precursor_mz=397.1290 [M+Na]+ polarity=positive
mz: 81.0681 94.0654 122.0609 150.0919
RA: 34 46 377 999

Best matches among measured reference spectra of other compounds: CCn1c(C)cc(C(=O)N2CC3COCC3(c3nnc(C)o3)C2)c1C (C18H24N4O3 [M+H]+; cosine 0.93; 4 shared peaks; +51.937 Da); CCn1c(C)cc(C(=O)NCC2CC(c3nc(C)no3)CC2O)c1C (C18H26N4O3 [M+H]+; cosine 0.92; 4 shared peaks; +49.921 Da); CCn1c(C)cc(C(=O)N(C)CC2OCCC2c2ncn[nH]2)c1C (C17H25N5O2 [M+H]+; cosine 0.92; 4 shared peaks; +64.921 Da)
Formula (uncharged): C20H23ClN2O3
Precursor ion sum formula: C20H23ClN2NaO3+
Exercise: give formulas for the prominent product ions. 150.0919 C9H12NO+; 122.0609 C7H8NO+; 94.0654 C6H8N+
functional_groups: carboxylic acid; amide; benzene ring; pyrrolidine; aryl chloride
Identify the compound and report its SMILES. n1(CC)c(C)cc(C(=O)N2CC(C(=O)O)C(c3ccc(Cl)cc3)C2)c1C
Which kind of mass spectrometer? Bruker timsTOF Pro 2
Which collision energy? 60 eV
CCS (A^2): 205.3
